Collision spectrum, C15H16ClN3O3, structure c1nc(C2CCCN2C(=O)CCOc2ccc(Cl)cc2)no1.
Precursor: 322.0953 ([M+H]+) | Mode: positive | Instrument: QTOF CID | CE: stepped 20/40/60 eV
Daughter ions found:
68.0493(24) | 70.0652(999) | 75.0229(38) | 77.0386(84) | 111.0002(297) | 113.0157(114) | 140.0825(862) | 141.0108(293) | 183.0215(116) | 194.0934(192) | 252.0790(51) | 322.0962(393)
